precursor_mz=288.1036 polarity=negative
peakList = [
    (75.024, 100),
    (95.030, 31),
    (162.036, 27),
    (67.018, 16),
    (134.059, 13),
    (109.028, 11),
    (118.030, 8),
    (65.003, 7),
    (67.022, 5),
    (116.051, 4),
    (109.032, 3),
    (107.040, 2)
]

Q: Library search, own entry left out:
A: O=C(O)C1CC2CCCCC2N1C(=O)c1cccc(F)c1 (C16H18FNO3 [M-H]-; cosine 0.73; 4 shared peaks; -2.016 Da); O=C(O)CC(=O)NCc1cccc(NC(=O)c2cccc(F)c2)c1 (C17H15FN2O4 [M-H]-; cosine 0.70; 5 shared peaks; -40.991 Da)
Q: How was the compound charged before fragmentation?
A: [M-H]-
Q: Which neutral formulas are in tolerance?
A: C14H18F3NS (-1.1 ppm), C16H16FNO3 (-1.9 ppm), C19H15NO2 (+2.1 ppm), C9H13F2N7O2 (+3.4 ppm), C9H22ClFN3O2P (-4.6 ppm); 31 CHNOPSFCl formulas within 10 ppm
Q: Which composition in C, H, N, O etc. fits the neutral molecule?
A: C16H16FNO3
Q: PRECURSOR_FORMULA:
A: C16H15FNO3-
Q: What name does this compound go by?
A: N-[4-(3-fluorophenyl)oxan-4-yl]furan-3-carboxamide
Q: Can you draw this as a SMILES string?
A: O=C(NC1(c2cccc(F)c2)CCOCC1)c1ccoc1
Q: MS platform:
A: Bruker timsTOF Pro 2
Q: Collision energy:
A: 60 eV
Q: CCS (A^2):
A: 164.3
